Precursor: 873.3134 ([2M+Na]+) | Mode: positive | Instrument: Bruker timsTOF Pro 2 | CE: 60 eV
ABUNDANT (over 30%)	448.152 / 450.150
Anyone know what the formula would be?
C22H24ClN5O2
